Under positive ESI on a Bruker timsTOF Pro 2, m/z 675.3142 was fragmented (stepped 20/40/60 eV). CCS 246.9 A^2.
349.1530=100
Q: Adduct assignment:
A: [2M+Na]+
Q: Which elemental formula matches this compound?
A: C19H22N2O3
Q: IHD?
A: 10
